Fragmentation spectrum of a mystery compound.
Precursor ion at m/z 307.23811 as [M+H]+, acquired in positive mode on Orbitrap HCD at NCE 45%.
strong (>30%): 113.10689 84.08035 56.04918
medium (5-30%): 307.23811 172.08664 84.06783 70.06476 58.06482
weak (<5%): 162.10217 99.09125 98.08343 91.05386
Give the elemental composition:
C18H30N2O2
Q: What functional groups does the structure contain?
secondary amine; tertiary amine; benzene ring; piperazine
Identify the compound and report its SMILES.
Cc1ccc(C(C)C)c(OCCOCCN2CCNCC2)c1
